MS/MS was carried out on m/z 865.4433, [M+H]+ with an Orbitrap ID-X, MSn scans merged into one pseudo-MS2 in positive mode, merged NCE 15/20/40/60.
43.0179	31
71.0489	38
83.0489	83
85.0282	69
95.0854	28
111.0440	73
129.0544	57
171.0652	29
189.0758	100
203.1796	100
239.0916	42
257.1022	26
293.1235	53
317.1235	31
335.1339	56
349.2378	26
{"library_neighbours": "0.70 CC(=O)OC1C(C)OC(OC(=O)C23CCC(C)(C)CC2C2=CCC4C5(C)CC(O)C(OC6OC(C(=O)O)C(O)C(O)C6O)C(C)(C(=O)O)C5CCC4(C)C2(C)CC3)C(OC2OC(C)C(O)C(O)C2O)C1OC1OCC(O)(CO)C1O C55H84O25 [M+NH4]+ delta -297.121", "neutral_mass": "864.4355", "formula": "C41H68O19", "fragments": "335.1339 C14H23O9+; 293.1235 C12H21O8+; 203.1796 C15H23+; 189.0758 C8H13O5+; 129.0544 C6H9O3+; 111.0440 C6H7O2+; 85.0282 C4H5O2+; 83.0489 C5H7O+", "smiles": "C=CC(C)(O)CCC=C(C)CCC=C(C)COC1OC(C)C(OC2OC(C)C(OC3OC(C)C(OC4OC(C)C(OC(C)=O)C(O)C4O)C(O)C3O)C(O)C2O)C(O)C1O"}
